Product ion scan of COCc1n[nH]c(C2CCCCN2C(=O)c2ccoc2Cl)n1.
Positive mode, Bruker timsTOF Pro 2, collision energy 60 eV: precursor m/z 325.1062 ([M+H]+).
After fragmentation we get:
72.984:18[C3H2Cl+] 80.050:4[C5H6N+] 84.081:5[C5H10N+] 86.964:24 95.061:3 100.979:5[C4H2ClO+] 128.050:27[C9H6N+] 128.975:100[C5H2ClO2+] 133.064:3
CCS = 171.2
